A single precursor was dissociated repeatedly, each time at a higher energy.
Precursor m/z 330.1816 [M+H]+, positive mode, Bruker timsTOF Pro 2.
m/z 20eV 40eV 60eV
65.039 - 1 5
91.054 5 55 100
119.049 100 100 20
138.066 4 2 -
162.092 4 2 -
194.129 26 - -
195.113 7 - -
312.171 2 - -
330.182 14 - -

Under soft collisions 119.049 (C8H7O+) leads; under hard collisions 91.054 (C7H7+) leads.
{"fragments": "194.129 C10H16N3O+, 119.049 C8H7O+, 91.054 C7H7+", "formula": "C18H23N3O3", "smiles": "CCC(C)c1cc(C(=O)NCCNC(=O)c2cccc(C)c2)on1"}
